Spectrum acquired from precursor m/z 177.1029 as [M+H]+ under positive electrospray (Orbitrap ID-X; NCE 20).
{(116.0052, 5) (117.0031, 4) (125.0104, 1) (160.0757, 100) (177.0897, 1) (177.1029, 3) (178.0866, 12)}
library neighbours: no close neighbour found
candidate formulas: C7H13FN2O2 (-2.7 ppm), C10H12N2O (+3.8 ppm)
formula: C10H12N2O
fragments: 160.0757 C10H10NO+
